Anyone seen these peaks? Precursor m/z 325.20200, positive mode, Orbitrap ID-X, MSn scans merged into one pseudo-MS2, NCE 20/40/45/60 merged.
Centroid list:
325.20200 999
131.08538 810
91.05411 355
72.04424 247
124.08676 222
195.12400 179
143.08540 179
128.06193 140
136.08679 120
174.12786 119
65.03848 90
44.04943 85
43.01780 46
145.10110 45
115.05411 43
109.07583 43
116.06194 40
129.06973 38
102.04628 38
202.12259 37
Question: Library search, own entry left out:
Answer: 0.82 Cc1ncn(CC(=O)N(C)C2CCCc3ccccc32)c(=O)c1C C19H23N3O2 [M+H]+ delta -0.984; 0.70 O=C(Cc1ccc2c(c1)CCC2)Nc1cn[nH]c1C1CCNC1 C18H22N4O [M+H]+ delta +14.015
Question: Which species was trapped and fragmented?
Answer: [M+H]+
Question: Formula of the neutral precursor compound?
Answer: C19H24N4O
Question: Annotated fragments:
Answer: 195.12400 C9H15N4O+, 131.08538 C10H11+, 124.08676 C6H10N3+, 91.05411 C7H7+, 72.04424 C3H6NO+
Question: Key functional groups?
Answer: amide, benzene ring
Question: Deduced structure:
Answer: C1CCCc2c1nnn2CC(=O)N(C)C1CCCc2ccccc21
